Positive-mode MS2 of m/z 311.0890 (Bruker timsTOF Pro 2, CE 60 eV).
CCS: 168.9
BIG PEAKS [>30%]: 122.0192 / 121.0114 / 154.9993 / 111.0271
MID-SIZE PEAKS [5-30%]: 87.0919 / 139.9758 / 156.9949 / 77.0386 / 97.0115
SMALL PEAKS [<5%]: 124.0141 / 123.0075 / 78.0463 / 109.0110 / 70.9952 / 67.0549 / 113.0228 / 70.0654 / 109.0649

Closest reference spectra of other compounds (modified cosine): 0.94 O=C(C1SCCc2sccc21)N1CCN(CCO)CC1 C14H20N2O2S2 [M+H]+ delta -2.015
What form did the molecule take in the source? [M+H]+
Deduce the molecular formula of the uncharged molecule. C14H18N2O2S2
Molecular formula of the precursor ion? C14H19N2O2S2+
Which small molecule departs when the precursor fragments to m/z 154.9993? C7H12N2O2
Groups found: amide; thioether; piperazine; thiophene
Elucidated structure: c1cc2c(s1)CCSC2C(=O)N1CCN(C(C)=O)CC1
